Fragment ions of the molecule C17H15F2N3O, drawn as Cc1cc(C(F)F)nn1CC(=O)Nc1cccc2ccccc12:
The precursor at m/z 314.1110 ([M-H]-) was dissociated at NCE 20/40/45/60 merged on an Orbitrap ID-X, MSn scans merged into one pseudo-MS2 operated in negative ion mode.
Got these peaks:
BIG PEAKS | 125.052 [C6H6FN2-], 142.066 [C10H8N-], 314.110 [C17H14F2N3O-]
MID-SIZE PEAKS | 50.003, 78.035 [C5H4N-], 111.036 [C5H4FN2-], 145.058 [C6H7F2N2-], 151.031 [C7H4FN2O-]
